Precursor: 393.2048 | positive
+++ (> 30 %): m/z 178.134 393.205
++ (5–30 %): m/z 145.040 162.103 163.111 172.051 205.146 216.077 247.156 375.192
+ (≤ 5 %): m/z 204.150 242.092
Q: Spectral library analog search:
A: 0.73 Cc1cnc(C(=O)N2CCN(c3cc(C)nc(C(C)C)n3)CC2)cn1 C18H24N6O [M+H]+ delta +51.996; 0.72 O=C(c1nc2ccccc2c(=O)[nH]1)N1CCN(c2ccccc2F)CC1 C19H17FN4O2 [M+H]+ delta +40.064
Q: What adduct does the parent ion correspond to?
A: [M+H]+
Q: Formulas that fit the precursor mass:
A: C10H29FN8O5S (+2.4 ppm), C21H24N6O2 (+3.7 ppm), C16H32F4N2S2 (+8.2 ppm); 86 CHNOPSFCl formulas within 10 ppm
Q: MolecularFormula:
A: C21H24N6O2
Q: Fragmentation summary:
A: 247.156 C13H19N4O+, 216.077 C11H10N3O2+, 178.134 C10H16N3+, 162.103 C9H12N3+, 145.040 C8H5N2O+
Q: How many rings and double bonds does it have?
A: 13
Q: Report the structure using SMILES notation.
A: Cc1cc(C(C)C)nc(N2CCN(C(=O)c3nc4ccccc4c(=O)[nH]3)CC2)n1
Q: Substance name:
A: 2-{4-[4-methyl-6-(propan-2-yl)pyrimidin-2-yl]piperazine-1-carbonyl}-3,4-dihydroquinazolin-4-one
Q: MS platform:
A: Bruker timsTOF Pro 2
Q: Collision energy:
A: stepped 20/40/60 eV
Q: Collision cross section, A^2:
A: 193.0
